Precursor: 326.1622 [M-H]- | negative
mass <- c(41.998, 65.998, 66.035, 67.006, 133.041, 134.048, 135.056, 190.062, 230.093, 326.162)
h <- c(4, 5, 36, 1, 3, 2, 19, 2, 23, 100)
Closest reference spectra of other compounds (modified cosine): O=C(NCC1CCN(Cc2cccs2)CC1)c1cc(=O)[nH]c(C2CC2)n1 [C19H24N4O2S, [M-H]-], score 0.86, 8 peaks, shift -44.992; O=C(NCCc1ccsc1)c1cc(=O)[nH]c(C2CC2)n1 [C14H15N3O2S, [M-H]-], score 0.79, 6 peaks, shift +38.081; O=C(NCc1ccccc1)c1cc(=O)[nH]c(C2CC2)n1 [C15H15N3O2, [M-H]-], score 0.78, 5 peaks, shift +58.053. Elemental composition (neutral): C17H21N5O2. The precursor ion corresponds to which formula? C17H20N5O2-. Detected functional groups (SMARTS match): amide, pyrrolidine, pyrazole, pyrimidine. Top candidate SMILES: Cn1cc(CC2CCN(C(=O)c3cc(=O)[nH]c(C4CC4)n3)C2)cn1. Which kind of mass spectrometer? Orbitrap ID-X, MSn scans merged into one pseudo-MS2. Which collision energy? stepped or merged NCE 20/40/60.
